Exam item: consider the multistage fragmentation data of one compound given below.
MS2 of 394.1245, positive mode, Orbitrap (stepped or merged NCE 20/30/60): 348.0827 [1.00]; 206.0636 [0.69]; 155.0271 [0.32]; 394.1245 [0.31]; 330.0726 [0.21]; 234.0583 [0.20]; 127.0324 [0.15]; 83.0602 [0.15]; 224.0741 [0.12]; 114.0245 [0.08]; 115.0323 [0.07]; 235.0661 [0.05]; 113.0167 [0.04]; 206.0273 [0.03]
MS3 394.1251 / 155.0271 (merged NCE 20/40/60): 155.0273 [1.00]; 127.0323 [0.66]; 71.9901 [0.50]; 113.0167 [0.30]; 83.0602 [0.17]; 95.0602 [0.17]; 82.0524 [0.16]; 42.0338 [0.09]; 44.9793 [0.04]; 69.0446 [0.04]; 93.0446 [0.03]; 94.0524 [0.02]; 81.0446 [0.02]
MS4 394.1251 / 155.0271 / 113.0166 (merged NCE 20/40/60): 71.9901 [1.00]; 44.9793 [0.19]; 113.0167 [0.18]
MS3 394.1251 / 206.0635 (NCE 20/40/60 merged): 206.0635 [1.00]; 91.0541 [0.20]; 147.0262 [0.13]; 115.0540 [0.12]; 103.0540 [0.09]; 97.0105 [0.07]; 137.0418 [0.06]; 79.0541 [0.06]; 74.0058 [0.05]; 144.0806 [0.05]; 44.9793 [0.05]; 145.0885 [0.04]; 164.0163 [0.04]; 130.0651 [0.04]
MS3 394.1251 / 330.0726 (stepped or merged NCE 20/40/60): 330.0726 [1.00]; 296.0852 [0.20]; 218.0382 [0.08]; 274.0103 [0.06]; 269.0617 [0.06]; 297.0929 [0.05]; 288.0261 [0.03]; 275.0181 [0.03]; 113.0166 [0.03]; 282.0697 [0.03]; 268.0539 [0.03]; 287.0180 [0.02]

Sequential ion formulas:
C18H24N3O3S2+, minus C12H17NO2S gives C6H7N2OS+, minus C2H2O gives C4H5N2S+
C18H24N3O3S2+, minus C7H12N2O2S gives C11H12NOS+
C18H24N3O3S2+, minus C2H8O2 gives C16H16N3OS2+
In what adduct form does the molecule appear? [M+H]+. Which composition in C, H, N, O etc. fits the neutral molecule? C18H23N3O3S2. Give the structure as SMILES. CCOC(=O)c1c(NC(=O)CSc2nccn2C)sc2c1CCCCC2.
